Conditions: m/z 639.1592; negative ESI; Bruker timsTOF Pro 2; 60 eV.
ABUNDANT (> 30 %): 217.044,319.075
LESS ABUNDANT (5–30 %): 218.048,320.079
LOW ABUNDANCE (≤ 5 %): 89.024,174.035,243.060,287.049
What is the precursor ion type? [2M-H]-. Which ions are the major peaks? 243.060 C13H11N2OS-; 217.044 C11H9N2OS-. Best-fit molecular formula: C15H16N2O4S. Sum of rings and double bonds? 9. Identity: 2-methoxy-3-{[2-methyl-6-(thiophen-2-yl)pyridin-3-yl]formamido}propanoic acid. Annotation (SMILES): c1cc(-c2cccs2)nc(C)c1C(=O)NCC(OC)C(=O)O.
